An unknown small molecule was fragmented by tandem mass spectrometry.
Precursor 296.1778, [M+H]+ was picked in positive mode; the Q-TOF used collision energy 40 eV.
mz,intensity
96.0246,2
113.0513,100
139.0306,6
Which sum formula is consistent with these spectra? C15H22FN3O2
Structure, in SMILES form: CC(C)(C)C1OCCC1CNC(=O)Nc1ccncc1F
